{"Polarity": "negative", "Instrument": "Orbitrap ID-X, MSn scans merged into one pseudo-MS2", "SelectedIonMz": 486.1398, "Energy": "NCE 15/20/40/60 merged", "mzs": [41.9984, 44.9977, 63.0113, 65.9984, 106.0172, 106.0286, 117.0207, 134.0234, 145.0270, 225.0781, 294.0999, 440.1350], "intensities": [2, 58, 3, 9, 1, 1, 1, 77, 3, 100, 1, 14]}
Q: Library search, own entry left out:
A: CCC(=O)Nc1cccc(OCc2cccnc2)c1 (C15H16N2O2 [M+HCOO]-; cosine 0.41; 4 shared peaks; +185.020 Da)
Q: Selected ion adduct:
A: [M+HCOO]-
Q: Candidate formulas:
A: C22H18F3N5O2 (+0.8 ppm), C27H21ClFN3 (+1.8 ppm), C18H27Cl2F6N (-2.0 ppm), C19H20ClN9O2 (-2.8 ppm); 114 CHNOPSFCl formulas within 5 ppm
Q: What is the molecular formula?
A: C22H18F3N5O2
Q: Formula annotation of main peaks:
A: 440.1350 C22H17F3N5O2-, 225.0781 C12H9N4O-, 145.0270 C7H4F3-, 134.0234 C5H2N4O-
Q: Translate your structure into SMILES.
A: O=C(NCCn1ncc2c(=O)n(Cc3ccccc3)cnc21)c1ccccc1C(F)(F)F
